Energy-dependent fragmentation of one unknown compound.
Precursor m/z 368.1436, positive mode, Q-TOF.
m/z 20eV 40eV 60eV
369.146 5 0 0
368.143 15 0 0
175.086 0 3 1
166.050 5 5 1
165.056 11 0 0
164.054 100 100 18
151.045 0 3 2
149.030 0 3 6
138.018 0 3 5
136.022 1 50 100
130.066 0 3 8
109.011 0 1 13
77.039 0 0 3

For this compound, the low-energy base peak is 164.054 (C9H10NS+) and the high-energy base peak is 136.022 (C7H6NS+).
Which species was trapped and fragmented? [M+H]+. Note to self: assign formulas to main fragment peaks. 164.054 C9H10NS+, 136.022 C7H6NS+, 109.011 C6H5S+. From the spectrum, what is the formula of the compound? C20H21N3O2S. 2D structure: CC(=O)N1CCc2cc(NC(=O)CN3CCSc4ccccc43)ccc21. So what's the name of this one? N-(1-acetyl-2,3-dihydro-1H-indol-5-yl)-2-(3,4-dihydro-2H-1,4-benzothiazin-4-yl)acetamide.
